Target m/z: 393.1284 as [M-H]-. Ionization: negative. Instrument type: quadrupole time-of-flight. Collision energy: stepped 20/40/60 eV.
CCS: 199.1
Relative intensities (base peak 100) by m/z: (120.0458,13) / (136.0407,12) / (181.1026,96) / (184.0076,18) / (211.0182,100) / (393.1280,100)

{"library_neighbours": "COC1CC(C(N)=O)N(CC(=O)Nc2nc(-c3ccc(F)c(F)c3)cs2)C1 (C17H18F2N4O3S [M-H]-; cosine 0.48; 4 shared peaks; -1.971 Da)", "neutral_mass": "394.1351", "formula": "C22H22N2O3S", "smiles": "c1(S(=O)(=O)NCC(C)(c2ccccc2)c2ccccc2)ccc(C(N)=O)cc1"}
